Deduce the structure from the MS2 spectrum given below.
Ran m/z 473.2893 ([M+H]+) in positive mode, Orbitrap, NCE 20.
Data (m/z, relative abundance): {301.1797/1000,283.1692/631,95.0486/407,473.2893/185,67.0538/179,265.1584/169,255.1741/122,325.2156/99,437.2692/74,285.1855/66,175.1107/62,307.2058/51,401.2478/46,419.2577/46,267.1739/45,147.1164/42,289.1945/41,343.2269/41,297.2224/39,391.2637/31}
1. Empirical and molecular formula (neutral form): C28H40O6
2. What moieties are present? lactone, ketone, alcohol, epoxide, steroid-type tetracycle
3. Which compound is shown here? Dihydrowithaferin A
4. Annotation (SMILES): CC1=C(CO)C(=O)OC(C(C)C2CCC3C4CC5OC56C(O)CCC(=O)C6(C)C4CCC23C)C1
5. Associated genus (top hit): Withania
